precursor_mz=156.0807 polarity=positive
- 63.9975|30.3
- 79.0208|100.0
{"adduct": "[M+H-2H2O]+", "neutral_mass": "191.0946", "candidate_formulas": "C11H13NO2 (-0.4 ppm), C6H14ClN5 (+4.1 ppm)", "formula": "C11H13NO2", "instrument": "Orbitrap ID-X", "collision_energy": "NCE 20/45/60 merged"}
